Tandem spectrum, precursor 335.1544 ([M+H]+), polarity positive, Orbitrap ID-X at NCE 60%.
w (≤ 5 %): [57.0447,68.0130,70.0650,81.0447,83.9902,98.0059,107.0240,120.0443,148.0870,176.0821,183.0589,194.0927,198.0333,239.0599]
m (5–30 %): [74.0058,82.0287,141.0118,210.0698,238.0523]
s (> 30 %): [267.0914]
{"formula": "C16H22N4O2S", "smiles": "CCCc1nc(SC2CCCC2)c2c(=O)n(C)c(=O)n(C)c2n1"}
